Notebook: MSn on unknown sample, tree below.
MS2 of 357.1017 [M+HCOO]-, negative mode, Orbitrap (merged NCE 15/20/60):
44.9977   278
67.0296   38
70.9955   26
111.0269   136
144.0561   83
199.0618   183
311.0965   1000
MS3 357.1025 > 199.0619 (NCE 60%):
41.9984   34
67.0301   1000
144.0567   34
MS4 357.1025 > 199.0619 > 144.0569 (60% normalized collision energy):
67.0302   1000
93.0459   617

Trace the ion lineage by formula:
C17H17N4O3S- -(C7H10O2S)-> C10H7N4O- -(C2HNO)-> C8H6N3-
- Top-ranked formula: C16H16N4OS
- Connectivity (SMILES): Cc1cc(C(=O)NCc2ccc(-n3ccnc3)nc2)sc1C
